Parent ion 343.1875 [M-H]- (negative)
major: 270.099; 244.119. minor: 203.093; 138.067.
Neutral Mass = 344.1961
Formula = C17H24N6O2
Precursor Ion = C17H23N6O2-
Fragments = 270.099 C13H12N5O2-, 244.119 C12H14N5O-, 203.093 C10H11N4O-
Smiles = c1(=O)[nH]c(-n2nc(C3CC3)cc2NC(=O)NC(C)(C)C)nc(C)c1C
Instrument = Orbitrap ID-X
Collision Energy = 30% (normalized)
